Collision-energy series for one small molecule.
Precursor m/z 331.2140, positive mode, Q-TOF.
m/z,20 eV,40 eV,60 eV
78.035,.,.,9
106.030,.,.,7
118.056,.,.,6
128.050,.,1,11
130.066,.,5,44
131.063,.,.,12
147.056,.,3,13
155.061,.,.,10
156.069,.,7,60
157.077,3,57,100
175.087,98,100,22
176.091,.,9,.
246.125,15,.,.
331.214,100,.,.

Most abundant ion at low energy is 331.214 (C18H27N4O2+); at high energy it is 157.077 (C10H9N2+).
Adduct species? [M+H]+. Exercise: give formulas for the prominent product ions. 246.125 C13H16N3O2+, 175.087 C10H11N2O+, 157.077 C10H9N2+, 156.069 C10H8N2+, 155.061 C10H7N2+, 147.056 C8H7N2O+, 130.066 C9H8N+, 128.050 C9H6N+. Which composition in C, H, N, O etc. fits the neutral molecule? C18H26N4O2. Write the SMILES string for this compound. O=C(NCCC(=O)N1CCCCC1)c1cccnc1N1CCCC1.
